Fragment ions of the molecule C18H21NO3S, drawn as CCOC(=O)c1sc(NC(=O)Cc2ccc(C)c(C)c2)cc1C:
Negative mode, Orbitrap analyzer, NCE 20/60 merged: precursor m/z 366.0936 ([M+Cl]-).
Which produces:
111.0144 0.120
138.0011 0.143
330.1159 1.000
